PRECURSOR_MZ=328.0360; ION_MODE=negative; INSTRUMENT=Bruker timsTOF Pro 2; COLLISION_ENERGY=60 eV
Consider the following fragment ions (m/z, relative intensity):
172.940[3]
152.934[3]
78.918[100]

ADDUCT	[M-H]-
FORMULA	C14H17BrFNO2
SMILES	CC1(O)CCC(NC(=O)c2ccc(Br)c(F)c2)CC1
